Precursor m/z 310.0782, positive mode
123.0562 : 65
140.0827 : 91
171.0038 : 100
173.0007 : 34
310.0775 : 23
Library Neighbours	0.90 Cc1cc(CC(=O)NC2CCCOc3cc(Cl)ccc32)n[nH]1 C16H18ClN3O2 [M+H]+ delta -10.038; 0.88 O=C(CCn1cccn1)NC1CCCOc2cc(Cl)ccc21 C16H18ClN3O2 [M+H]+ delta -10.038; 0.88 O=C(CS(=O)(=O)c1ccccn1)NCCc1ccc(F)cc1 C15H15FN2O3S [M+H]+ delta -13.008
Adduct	[M+H]+
Neutral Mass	309.0703
Candidate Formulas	C14H16ClN3OS (+2.1 ppm), C19H13ClFN (-3.7 ppm), C9H16FN5O2S2 (-6.5 ppm), C15H11N5OS (+8.1 ppm); 62 CHNOPSFCl formulas within 10 ppm
Formula	C14H16ClN3OS
Smiles	C(=O)(CCc1c[nH]cn1)NC1CCCc2sc(Cl)cc21
Instrument	Bruker timsTOF Pro 2
Collision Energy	20 eV
Ccs	178.0
